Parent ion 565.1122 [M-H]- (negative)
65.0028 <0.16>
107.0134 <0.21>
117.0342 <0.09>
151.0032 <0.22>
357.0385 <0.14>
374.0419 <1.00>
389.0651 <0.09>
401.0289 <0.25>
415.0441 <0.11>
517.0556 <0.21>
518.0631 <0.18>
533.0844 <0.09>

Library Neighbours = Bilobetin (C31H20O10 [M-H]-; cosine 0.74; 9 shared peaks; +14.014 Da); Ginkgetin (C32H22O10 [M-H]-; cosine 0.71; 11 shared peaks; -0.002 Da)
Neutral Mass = 566.1213
Formula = C32H22O10
Fragments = 533.0844 C31H17O9-, 518.0631 C30H14O9-, 517.0556 C30H13O9-, 415.0441 C23H11O8-, 151.0032 C7H3O4-
Class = Flavonoids / Biflavonoids and polyflavonoids
Smiles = COc1ccc(-c2cc(=O)c3c(O)cc(O)c(-c4cc(-c5cc(=O)c6c(O)cc(O)cc6o5)ccc4OC)c3o2)cc1
Name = Isoginkgetin
Main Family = Ginkgoaceae
Instrument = Orbitrap ID-X
Collision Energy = NCE 60%
